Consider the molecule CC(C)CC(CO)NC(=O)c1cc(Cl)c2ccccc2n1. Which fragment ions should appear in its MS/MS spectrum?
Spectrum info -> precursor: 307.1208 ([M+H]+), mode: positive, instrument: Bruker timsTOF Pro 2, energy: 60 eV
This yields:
162.011:100[C9H5ClN+] 127.042:32[C9H5N+] 126.034:27[C9H4N+] 154.041:10 189.022:5[C10H6ClN2+]
Ion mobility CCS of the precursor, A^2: 175.7
